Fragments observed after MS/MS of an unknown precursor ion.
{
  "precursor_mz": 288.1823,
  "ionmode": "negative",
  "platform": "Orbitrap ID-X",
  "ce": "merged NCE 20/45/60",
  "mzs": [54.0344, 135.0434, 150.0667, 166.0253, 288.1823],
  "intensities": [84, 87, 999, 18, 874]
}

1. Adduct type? [M-H]-
2. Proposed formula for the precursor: C15H22N5O-
3. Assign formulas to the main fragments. 150.0667 C7H8N3O-; 135.0434 C6H5N3O-
4. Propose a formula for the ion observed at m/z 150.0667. C7H8N3O-
5. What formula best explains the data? C15H23N5O
6. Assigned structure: CCc1[nH]nc(NC(=O)c2cc(C(C)(C)C)nn2C)c1C
